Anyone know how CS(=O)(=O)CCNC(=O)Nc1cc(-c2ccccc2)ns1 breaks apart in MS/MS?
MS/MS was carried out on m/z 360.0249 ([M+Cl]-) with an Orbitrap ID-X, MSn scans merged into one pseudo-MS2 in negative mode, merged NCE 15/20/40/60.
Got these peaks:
#mz | I [%]
40.0190 | 3
41.9981 | 26
57.9752 | 7
63.9619 | 8
78.9854 | 12
175.0327 | 65
244.0540 | 4
324.0469 | 100
